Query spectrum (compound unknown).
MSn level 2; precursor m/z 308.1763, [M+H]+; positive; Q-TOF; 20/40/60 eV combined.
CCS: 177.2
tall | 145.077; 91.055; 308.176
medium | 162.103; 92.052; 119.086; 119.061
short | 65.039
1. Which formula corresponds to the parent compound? C19H21N3O
2. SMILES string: CCC(C(=O)NC(C)c1nc2ccccc2[nH]1)c1ccccc1
